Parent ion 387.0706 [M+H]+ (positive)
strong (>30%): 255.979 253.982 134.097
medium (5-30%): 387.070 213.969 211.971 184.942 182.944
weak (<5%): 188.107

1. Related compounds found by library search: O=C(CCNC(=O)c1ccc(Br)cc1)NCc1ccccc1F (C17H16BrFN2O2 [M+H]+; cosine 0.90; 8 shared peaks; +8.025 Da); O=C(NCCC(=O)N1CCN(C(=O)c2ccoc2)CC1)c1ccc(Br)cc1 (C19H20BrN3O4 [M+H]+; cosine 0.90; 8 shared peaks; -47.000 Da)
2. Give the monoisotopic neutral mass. 386.0630
3. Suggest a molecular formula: C19H19BrN2O2
4. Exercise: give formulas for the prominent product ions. 253.982 C10H9BrNO2+, 211.971 C8H7BrNO+, 134.097 C9H12N+
5. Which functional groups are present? amide, benzene ring, aryl bromide
6. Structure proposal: O=C(NCCC(=O)N1CCCc2ccccc21)c1ccc(Br)cc1
7. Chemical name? 4-bromo-N-[3-oxo-3-(1,2,3,4-tetrahydroquinolin-1-yl)propyl]benzamide
8. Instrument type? Bruker timsTOF Pro 2
9. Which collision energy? 20 eV
10. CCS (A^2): 188.8
